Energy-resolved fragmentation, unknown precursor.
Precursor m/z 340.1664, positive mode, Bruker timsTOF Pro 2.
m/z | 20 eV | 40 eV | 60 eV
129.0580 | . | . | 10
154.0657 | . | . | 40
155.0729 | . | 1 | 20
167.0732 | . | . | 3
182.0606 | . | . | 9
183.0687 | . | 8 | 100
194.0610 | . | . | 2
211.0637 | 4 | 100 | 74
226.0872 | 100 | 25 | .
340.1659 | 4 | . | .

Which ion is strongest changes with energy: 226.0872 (C14H12NO2+) at the low end, 183.0687 (C12H9NO+) at the high end.
Question: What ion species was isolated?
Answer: [M+H]+
Question: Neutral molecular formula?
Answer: C19H21N3O3
Question: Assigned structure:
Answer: COc1ccccc1Nc1ccccc1C(=O)NC1CCC(=O)NC1
